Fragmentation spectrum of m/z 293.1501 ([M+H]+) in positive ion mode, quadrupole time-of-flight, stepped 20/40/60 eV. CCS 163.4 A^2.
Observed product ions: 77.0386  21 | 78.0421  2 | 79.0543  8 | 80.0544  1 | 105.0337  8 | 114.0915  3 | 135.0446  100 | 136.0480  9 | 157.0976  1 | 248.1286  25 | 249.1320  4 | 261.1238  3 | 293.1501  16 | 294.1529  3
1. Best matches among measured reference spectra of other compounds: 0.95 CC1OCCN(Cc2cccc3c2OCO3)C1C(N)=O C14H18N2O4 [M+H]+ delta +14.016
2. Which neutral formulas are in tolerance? C15H20N2O4 (+1.8 ppm), C16H16N6 (-2.8 ppm), C13H17FN6O (-6.7 ppm); 23 CHNOPSFCl formulas within 10 ppm
3. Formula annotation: C15H20N2O4
4. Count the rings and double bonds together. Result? 7
5. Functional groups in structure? amide, methoxy, tertiary amine, benzene ring, pyrrolidine
6. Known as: 1-[(1,3-dioxaindan-4-yl)methyl]-2-(methoxymethyl)pyrrolidine-2-carboxamide
7. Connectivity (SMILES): COCC1(C(N)=O)CCCN1Cc1cccc2c1OCO2
